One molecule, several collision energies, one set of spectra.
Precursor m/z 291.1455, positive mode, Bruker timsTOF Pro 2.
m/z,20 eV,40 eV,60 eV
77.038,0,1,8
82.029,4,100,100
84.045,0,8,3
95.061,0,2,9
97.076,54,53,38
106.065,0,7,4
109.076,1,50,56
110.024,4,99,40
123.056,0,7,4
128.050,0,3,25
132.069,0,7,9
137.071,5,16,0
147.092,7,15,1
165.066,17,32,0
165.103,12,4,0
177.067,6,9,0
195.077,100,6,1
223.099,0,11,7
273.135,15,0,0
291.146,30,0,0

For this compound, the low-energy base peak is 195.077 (C9H11N2O3+) and the high-energy base peak is 82.029 (C4H4NO+).
- Precursor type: [M+H]+
- State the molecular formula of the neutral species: C14H18N4O3
- SMILES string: Cc1cc(C(=O)NC2CCOC2c2cnn(C)c2C)on1
